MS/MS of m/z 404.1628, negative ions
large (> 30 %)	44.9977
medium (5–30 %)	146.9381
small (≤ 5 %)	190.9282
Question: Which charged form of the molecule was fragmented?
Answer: [M+HCOO]-
Question: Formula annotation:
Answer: C19H22FN3O3
Question: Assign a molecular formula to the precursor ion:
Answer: C20H23FN3O5-
Question: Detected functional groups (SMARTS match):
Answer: carboxylic acid, tertiary amine, aniline nitrogen, benzene ring, pyridine, piperazine, aryl fluoride
Question: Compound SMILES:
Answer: CCN1CCN(c2cc3c(cc2F)c(=O)c(C(=O)O)cn3C2CC2)CC1
Question: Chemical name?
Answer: Enrofloxacin
Question: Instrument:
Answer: Orbitrap ID-X
Question: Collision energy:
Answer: 20% (normalized)
